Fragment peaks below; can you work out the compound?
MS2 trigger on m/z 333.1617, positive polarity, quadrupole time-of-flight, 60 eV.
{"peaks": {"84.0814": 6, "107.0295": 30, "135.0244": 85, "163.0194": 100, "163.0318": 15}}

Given [M+H]+, one obtains M = 333.1617 - 1.0073 = 332.1544 Da.
Within 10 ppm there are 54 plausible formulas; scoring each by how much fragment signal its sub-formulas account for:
C11H21FN8OS +0.4 ppm, 100%
C18H21FN2O3 +2.4 ppm, 100%
C10H20N8O5 -3.7 ppm, 87%
C14H20N8S +3.8 ppm, 87%
C21H20N2O2 +5.9 ppm, 81%
Coverage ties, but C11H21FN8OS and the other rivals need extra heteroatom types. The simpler C18H21FN2O3 is right (+2.4 ppm; RDBE 9).
Fragment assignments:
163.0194 C9H4FO2+, loss of C9H18N2O
135.0244 C8H4FO+, loss of C10H18N2O2
107.0295 C7H4F+, loss of C11H18N2O3
84.0814 C5H10N+, loss of C13H12FNO3; tetrahydropyridinium (piperidine type)
Structural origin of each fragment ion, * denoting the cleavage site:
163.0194 *C(=O)c1ccc(F)c2occc12
135.0244 *c1ccc(F)c2occc12
84.0814 *C1CCCCN1*
What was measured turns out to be N(CC)C(=O)CC1CCCCN1C(=O)c1ccc(F)c2occc12, i.e. C18H21FN2O3.
